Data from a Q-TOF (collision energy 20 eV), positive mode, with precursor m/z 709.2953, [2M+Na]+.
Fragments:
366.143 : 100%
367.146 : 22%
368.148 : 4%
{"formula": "C18H21N3O4", "precursor_ion": "C36H42N6NaO8+"}
